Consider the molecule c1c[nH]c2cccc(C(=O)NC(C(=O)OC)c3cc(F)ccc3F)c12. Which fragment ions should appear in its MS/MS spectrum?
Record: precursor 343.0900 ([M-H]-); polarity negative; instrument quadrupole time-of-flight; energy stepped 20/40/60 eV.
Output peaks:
343.090 640
311.064 999
291.058 357
267.075 255
263.063 106
246.060 193
169.041 158
141.046 197
CCS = 181.5
